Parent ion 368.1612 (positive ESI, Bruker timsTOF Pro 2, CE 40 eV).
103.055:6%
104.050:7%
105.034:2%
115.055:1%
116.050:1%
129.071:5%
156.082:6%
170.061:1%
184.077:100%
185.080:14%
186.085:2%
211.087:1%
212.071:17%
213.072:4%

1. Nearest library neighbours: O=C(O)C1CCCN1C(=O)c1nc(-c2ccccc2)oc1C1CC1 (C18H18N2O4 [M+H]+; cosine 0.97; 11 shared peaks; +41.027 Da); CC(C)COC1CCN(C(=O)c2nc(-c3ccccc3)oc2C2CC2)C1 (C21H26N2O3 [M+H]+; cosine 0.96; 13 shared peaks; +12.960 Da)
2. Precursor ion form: [M+H]+
3. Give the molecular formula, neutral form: C20H21N3O4
4. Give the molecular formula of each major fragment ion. 212.071 C13H10NO2+, 184.077 C12H10NO+, 156.082 C11H10N+
5. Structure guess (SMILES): CC(C)N1C(=O)CC(NC(=O)c2nc(-c3ccccc3)oc2C2CC2)C1=O
